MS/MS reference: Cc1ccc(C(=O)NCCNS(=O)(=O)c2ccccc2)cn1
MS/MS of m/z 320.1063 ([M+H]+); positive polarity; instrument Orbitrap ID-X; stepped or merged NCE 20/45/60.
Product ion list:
MZ=65.038|INT=5 / MZ=92.049|INT=41 C6H6N+ / MZ=93.057|INT=16 C6H7N+ / MZ=110.060|INT=11 / MZ=120.044|INT=100 C7H6NO+ / MZ=149.071|INT=3 C8H9N2O+ / MZ=163.086|INT=3 C9H11N2O+ / MZ=320.106|INT=86 C15H18N3O3S+
